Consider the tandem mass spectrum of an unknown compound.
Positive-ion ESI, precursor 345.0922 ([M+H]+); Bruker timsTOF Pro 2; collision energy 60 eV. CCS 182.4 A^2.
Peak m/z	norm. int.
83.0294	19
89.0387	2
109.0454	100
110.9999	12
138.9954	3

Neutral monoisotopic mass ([M+H]+): 345.0922 - 1.0073 = 344.0849 Da
Considering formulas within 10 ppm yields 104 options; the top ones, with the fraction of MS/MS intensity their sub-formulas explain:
C12H11F3N6O3 +1.3 ppm, 100%
C10H13F5N6S +1.9 ppm, 100%
C9H12F4N6O4 -2.0 ppm, 100%
C17H14ClFN4O +2.6 ppm, 100%
Both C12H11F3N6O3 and C17H14ClFN4O rationalize the MS/MS pattern to the same extent, and the correct formula is C17H14ClFN4O (+2.6 ppm, RDBE 12).
Proposed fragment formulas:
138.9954 C7H4ClO+, loss of C10H11FN4
110.9999 C6H4Cl+, loss of C11H11FN4O
109.0454 C7H6F+, loss of C10H9ClN4O; fluorobenzyl
Annotation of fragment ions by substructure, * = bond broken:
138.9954 *C(=O)c1cccc(Cl)c1
110.9999 *c1cccc(Cl)c1
109.0454 *Cc1ccccc1F
Identified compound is 3-chloro-N-{1-[(2-fluorophenyl)methyl]-5-methyl-1H-1,2,3-triazol-4-yl}benzamide; C17H14ClFN4O; Cc1c(NC(=O)c2cccc(Cl)c2)nnn1Cc1ccccc1F
